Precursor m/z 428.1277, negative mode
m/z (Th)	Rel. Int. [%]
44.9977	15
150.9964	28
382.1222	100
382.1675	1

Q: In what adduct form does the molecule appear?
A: [M+HCOO]-
Q: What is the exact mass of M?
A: 383.1304
Q: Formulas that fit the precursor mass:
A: C14H23ClF5NO3 (+2.2 ppm), C20H21N3O3S (-2.3 ppm), C20H19ClFN5 (-4.7 ppm); 59 CHNOPSFCl formulas within 5 ppm
Q: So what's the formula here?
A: C20H21N3O3S
Q: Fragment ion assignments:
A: 382.1222 C20H20N3O3S-; 150.9964 C6H3N2OS-
Q: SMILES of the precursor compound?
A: O1CCC(C(=O)NCCn2cnc3ccsc3c2=O)(c2ccccc2)CC1
Q: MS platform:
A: Orbitrap ID-X
Q: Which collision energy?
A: NCE 15
